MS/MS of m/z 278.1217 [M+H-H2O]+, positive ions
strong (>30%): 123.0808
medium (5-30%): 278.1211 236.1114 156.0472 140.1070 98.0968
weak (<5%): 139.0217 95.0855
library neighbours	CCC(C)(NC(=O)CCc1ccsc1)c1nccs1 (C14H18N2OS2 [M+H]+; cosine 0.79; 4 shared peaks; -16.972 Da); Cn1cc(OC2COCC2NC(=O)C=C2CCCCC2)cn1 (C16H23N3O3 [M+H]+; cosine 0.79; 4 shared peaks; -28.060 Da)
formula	C15H21NO3S
fragments	236.1114 C13H18NOS+; 156.0472 C7H10NOS+; 140.1070 C8H14NO+; 139.0217 C7H7OS+; 123.0808 C8H11O+; 98.0968 C6H12N+
smiles	O=C(O)CC1(NC(=O)CCc2ccsc2)CCCCC1
instrument	Bruker timsTOF Pro 2
collision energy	20 eV
ccs	158.0
